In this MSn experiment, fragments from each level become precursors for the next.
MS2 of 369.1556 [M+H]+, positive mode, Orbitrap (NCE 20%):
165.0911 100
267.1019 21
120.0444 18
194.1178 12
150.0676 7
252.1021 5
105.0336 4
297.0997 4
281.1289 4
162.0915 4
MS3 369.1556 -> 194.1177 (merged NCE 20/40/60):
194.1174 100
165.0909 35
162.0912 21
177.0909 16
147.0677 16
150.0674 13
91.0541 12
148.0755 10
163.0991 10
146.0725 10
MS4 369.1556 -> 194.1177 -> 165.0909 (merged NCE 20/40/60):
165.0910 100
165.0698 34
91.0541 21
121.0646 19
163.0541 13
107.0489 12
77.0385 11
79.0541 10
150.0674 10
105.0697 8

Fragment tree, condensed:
C19H21N4O4+ -(C8H5N3O2)-> C11H16NO2+ -(CH3N)-> C10H13O2+
FORMULA: C19H20N4O4
SMILES: c1cccc2c(=O)n(CC(=O)NCCc3ccc(OC)c(OC)c3)nnc12
